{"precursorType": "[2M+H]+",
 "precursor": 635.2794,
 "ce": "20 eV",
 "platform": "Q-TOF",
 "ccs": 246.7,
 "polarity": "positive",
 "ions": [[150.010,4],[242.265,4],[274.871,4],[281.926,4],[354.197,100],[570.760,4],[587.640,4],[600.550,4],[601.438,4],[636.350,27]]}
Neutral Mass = 317.1351
Formula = C14H18F3N3O2
Smiles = O=C(NCC1CCCCC1O)Nc1ccc(C(F)(F)F)nc1
Name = 3-{[(1S,2R)-2-hydroxycyclohexyl]methyl}-1-[6-(trifluoromethyl)pyridin-3-yl]urea
